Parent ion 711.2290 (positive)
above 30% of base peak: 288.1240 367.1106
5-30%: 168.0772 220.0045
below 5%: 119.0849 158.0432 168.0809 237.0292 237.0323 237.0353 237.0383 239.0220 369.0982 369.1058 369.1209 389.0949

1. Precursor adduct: [2M+Na]+
2. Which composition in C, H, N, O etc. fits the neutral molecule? C18H20N2O3S
3. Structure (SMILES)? c1cccc(C(=O)NC2CCCc3ccccc32)c1NS(C)(=O)=O
4. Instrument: Bruker timsTOF Pro 2
5. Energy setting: 60 eV
6. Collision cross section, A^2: 253.1
